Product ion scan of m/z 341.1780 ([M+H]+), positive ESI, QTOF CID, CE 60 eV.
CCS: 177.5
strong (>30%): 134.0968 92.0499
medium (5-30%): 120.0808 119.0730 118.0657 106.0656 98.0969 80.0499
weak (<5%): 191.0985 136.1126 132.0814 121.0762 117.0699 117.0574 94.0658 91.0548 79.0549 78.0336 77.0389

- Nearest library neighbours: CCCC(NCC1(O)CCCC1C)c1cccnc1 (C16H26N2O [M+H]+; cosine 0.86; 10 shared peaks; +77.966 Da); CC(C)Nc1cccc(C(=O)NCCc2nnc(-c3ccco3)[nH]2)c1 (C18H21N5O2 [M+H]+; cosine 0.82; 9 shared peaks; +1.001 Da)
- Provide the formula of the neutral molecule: C19H21FN4O
- Assign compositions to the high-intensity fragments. 136.1126 C9H14N+, 134.0968 C9H12N+, 120.0808 C8H10N+, 118.0657 C8H8N+, 106.0656 C7H8N+, 98.0969 C6H12N+, 92.0499 C6H6N+, 80.0499 C5H6N+
- List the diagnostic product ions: 77.0389 = phenyl
- Give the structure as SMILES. CC(C)C(c1cccnc1)N(C)Cc1nc(-c2ccc(F)cc2)no1
